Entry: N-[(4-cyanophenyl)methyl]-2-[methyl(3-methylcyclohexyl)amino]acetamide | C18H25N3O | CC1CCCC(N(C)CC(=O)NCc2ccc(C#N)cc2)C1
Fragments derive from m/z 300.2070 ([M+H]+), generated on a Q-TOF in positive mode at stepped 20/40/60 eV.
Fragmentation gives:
MAJOR | 204.114 [C11H14N3O+] 300.208 [C18H26N3O+]
MODERATE | 140.144 [C9H18N+] 116.050 [C8H6N+] 97.102 [C7H13+]
MINOR | 133.077 [C8H9N2+]
Ion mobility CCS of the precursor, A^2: 183.7
